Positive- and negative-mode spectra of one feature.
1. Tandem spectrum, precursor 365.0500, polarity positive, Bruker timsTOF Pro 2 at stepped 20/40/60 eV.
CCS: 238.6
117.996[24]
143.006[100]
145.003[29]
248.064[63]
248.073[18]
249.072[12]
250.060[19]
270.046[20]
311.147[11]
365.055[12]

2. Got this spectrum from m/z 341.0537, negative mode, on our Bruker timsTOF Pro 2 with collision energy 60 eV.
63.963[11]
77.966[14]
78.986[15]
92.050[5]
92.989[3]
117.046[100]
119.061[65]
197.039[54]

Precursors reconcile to 342.0608 from 365.0500 as [M+Na]+, 342.0610 from 341.0537 as [M-H]-.
Q: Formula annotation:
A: C15H16ClFN2O2S
Q: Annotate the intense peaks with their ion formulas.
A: from the [M-H]- precursor, 197.039 C8H9N2O2S-; 119.061 C7H7N2-; 117.046 C7H5N2-; 78.986 CH3O2S-; 77.966 NO2S-
Q: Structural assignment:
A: CS(=O)(=O)NCc1ccc(NCc2ccc(Cl)c(F)c2)cc1
